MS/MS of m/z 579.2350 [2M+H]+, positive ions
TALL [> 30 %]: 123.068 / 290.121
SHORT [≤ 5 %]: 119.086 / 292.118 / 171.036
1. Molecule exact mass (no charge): 289.1136
2. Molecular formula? C16H19NO2S
3. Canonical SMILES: Cc1cc(C)cc(CS(=O)Cc2ccn(C)c(=O)c2)c1
4. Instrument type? Bruker timsTOF Pro 2
5. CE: 20/40/60 eV combined
6. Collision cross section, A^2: 230.7
